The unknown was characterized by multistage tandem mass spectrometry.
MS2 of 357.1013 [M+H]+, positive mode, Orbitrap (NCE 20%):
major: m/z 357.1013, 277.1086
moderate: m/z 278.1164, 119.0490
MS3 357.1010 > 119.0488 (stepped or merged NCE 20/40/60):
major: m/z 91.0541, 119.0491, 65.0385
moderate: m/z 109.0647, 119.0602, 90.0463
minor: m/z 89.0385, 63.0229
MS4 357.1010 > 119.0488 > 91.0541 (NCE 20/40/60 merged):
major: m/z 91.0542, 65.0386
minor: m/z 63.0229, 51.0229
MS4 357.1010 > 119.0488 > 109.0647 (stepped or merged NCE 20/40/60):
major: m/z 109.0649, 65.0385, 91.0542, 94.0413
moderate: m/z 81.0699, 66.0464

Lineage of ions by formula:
C17H17N4O3S+ -(C9H10N4O2S)-> C8H7O+ -(CO)-> C7H7+
Assigned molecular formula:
C17H16N4O3S
Best-matching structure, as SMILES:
CS(=O)(=O)Cc1ccc(C(=O)Nc2cccc(-c3ncn[nH]3)c2)cc1
